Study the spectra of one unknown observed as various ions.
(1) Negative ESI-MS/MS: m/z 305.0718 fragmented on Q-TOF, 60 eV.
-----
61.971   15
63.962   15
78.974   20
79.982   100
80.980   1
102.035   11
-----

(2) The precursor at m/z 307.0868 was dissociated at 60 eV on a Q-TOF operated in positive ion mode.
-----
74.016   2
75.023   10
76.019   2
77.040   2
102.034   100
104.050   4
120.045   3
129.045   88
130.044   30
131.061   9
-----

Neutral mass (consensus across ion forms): 306.0791 from 305.0718 as [M-H]-; 306.0795 from 307.0868 as [M+H]+
Q: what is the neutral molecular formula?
C13H14N4O3S
Formula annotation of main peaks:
from the [M-H]- precursor, 79.982 H2NO2S-, 78.974 HNO2S-, 63.962 O2S-, 61.971 NOS-
SMILES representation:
NS(=O)(=O)C1CCN(C(=O)c2cnc3ccccc3n2)C1
What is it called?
1-(quinoxaline-2-carbonyl)pyrrolidine-3-sulfonamide
